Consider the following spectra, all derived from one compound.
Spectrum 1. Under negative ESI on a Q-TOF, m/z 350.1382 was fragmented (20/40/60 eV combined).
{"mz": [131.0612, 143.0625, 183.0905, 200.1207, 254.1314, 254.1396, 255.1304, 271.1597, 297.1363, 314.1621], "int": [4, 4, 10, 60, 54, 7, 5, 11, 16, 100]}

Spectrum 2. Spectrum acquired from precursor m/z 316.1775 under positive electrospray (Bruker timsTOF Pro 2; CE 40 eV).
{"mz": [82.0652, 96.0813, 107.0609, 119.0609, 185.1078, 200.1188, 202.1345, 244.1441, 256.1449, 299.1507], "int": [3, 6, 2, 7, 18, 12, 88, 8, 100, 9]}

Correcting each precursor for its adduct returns 315.1688 from 350.1382 as [M+Cl]-; 315.1702 from 316.1775 as [M+H]+.
{"formula": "C16H21N5O2", "fragments": "from the [M+H]+ precursor, 299.1507 C16H19N4O2+; 256.1449 C15H18N3O+; 202.1345 C12H16N3+; 200.1188 C12H14N3+; 185.1078 C12H13N2+", "smiles": "N(CCC(=O)N1CCC(c2nc3ccccc3[nH]2)CC1)C(N)=O"}
